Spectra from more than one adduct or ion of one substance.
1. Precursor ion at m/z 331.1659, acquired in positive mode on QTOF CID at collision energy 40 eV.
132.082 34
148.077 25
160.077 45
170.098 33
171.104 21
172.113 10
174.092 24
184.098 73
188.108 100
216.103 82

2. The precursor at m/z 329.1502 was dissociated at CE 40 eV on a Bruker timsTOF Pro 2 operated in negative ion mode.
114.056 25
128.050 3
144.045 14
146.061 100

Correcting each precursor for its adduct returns 330.1586 from 331.1659 as [M+H]+, 330.1575 from 329.1502 as [M-H]-.
{"formula": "C18H22N2O4", "fragments": "from the [M+H]+ precursor, 216.103 C13H14NO2+, 188.108 C12H14NO+, 184.098 C9H14NO3+, 160.077 C10H10NO+, 132.082 C9H10N+", "smiles": "O=C(O)C1CCN(C(=O)CCCN2C(=O)CCc3ccccc32)C1"}
